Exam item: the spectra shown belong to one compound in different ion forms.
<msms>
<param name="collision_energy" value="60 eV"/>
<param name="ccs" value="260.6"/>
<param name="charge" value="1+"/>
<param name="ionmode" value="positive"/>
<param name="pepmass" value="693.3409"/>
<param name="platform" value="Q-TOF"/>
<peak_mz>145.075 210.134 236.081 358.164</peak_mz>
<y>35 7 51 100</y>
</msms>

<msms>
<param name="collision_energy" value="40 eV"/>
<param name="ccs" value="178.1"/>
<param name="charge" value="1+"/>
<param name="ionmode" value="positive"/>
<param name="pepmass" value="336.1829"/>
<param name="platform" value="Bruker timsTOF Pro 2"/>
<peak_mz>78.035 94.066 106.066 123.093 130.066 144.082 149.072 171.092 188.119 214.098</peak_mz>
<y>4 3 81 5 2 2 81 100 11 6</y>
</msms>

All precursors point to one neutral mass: 335.1758 from 693.3409 as [2M+Na]+, 335.1756 from 336.1829 as [M+H]+.
FORMULA	C19H21N5O
FRAGMENTS	from the [M+H]+ precursor, 214.098 C12H12N3O+, 188.119 C11H14N3+, 171.092 C11H11N2+, 149.072 C8H9N2O+, 106.066 C7H8N+
SMILES	c1cccc(-n2ccc(CCNC(=O)NCCc3ccccn3)n2)c1
NAME	3-[2-(1-phenyl-1H-pyrazol-3-yl)ethyl]-1-[2-(pyridin-2-yl)ethyl]urea
